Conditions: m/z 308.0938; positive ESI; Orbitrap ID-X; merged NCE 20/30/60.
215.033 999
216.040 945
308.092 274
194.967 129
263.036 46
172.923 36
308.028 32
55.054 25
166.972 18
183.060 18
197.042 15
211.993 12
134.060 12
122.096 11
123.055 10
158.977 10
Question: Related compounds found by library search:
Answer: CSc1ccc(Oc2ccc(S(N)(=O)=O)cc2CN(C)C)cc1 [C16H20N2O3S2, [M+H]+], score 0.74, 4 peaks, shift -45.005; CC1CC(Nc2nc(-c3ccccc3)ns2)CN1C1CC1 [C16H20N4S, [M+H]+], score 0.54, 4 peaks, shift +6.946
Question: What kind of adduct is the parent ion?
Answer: [M+H]+
Question: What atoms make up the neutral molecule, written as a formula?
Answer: C16H18FNS2
Question: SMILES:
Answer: CSc1ccc(Sc2ccc(F)cc2CN(C)C)cc1
